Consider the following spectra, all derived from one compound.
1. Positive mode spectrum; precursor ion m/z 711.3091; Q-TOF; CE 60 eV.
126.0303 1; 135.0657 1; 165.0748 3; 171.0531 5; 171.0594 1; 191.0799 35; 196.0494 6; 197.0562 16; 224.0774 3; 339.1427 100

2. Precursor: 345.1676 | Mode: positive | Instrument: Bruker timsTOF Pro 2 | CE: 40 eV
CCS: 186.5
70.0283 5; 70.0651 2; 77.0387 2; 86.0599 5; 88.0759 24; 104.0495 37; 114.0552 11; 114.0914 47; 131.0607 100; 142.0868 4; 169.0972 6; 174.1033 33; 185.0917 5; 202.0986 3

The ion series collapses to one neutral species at 344.1599 from 711.3091 as [2M+Na]+, 344.1603 from 345.1676 as [M+H]+.
Question: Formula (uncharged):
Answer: C16H20N6O3
Question: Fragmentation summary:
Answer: from the [M+H]+ precursor, 169.0972 C8H13N2O2+; 114.0914 C6H12NO+; 114.0552 C5H8NO2+; 88.0759 C4H10NO+; 86.0599 C4H8NO+
Question: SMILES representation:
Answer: CC(NC(=O)Cn1nnc(-c2ccccc2)n1)C(=O)N1CCOCC1
